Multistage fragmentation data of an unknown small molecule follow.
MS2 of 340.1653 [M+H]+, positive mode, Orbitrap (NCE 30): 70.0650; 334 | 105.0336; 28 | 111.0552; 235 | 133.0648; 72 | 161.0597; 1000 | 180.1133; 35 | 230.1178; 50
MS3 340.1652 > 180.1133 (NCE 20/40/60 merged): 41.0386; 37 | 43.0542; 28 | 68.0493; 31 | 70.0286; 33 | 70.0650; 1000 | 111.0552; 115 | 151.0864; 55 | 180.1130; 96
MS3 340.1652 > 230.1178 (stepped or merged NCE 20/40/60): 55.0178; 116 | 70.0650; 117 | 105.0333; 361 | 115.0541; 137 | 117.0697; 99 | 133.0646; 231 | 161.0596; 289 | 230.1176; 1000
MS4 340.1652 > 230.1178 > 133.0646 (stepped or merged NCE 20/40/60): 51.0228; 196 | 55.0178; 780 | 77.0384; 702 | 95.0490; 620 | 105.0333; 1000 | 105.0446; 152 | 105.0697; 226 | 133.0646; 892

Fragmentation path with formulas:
C19H22N3O3+ -(C10H8O2)-> C9H14N3O+
C19H22N3O3+ -(C5H6N2O)-> C14H16NO2+ -(C5H7NO)-> C9H9O+
Question: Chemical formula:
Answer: C19H21N3O3
Question: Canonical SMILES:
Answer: Cc1nccc(OC2CCN(C(=O)CCC(=O)c3ccccc3)C2)n1
Question: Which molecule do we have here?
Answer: 1-{3-[(2-methylpyrimidin-4-yl)oxy]pyrrolidin-1-yl}-4-phenylbutane-1,4-dione
